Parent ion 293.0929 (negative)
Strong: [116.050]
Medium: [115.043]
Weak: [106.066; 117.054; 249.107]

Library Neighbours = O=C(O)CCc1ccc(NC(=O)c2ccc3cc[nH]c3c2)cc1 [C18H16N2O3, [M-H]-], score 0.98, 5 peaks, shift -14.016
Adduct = [M-H]-
Neutral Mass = 294.1004
Candidate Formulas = C9H15F5N2O3 (-0.4 ppm), C17H14N2O3 (-0.9 ppm), C9H18F4N2O2S (-7.9 ppm); 40 CHNOPSFCl formulas within 10 ppm
Formula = C17H14N2O3
Fragments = 116.050 C8H6N-; 115.043 C8H5N-
Smiles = Cc1ccc(C(=O)O)cc1NC(=O)c1ccc2cc[nH]c2c1
Instrument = Bruker timsTOF Pro 2
Collision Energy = 40 eV
Ccs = 185.6
